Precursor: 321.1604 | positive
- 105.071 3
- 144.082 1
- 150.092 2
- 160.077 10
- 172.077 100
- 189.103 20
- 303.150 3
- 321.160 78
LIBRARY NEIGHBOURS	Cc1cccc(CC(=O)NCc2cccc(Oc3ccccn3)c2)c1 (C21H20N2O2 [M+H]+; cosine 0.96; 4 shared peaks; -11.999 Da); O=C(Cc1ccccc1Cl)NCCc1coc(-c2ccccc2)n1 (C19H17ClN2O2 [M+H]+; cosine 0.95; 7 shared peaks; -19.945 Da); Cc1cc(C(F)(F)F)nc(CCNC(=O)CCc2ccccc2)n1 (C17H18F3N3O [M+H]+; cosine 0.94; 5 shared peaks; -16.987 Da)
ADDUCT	[M+H]+
FORMULA	C20H20N2O2
FRAGMENTS	303.150 C20H19N2O+, 189.103 C11H13N2O+, 172.077 C11H10NO+, 160.077 C10H10NO+
RDBE	12
SMILES	c1ccc(-c2nc(CCNC(=O)Cc3ccccc3C)co2)cc1
INSTRUMENT	Bruker timsTOF Pro 2
COLLISION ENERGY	20 eV
CCS	178.8
